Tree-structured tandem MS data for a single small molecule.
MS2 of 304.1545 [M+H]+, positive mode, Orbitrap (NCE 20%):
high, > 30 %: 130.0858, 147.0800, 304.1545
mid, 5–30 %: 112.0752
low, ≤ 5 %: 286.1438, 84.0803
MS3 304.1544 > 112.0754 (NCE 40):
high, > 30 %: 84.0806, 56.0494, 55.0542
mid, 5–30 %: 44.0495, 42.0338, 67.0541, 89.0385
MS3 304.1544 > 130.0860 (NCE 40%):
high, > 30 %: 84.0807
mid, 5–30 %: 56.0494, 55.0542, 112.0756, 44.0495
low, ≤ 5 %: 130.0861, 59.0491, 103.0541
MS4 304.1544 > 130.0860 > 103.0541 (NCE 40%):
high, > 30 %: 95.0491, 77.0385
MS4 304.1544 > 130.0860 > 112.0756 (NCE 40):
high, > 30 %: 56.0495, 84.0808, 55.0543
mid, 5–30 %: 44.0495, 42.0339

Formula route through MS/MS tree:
C17H22NO4+ -(C11H12O3)-> C6H10NO+
C17H22NO4+ -(C11H10O2)-> C6H12NO2+ -(H2O)-> C6H10NO+
Formula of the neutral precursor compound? C17H21NO4
Any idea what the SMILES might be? c1ccc2c(c1O)CCCC2C(=O)N1CCCC(C(=O)O)C1
